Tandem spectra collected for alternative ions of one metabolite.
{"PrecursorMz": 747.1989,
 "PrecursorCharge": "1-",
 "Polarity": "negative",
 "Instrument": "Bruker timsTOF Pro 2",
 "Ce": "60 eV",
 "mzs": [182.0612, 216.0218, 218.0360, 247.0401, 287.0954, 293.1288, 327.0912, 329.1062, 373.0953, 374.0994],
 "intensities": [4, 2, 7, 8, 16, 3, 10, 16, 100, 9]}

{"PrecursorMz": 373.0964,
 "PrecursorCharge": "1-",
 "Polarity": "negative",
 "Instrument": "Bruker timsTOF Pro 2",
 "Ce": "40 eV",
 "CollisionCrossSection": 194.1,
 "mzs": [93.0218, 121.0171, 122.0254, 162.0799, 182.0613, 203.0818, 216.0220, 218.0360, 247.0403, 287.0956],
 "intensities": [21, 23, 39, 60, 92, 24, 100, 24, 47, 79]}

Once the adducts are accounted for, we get 374.1031 from 747.1989 as [2M-H]-, 374.1037 from 373.0964 as [M-H]-.
- Elemental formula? C19H19ClN2O4
- Note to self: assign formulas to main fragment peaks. from the [2M-H]- precursor, 373.0953 C19H18ClN2O4-, 329.1062 C18H18ClN2O2-, 327.0912 C18H16ClN2O2-, 287.0954 C16H16ClN2O-, 182.0612 C12H8NO-
- Please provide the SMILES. O=C(NC1(C(=O)O)CCCC1)c1ccc(=O)n(Cc2ccccc2Cl)c1
